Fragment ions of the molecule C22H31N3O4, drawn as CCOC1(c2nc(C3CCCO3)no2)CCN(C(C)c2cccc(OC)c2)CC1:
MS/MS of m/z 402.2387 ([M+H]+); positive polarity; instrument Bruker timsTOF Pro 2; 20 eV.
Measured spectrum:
# Big peaks
135.081 [C9H11O+], 268.166 [C13H22N3O3+], 402.240 [C22H32N3O4+]
# Mid-size peaks
222.124 [C11H16N3O2+], 332.197 [C18H26N3O3+]
Collision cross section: 196.6
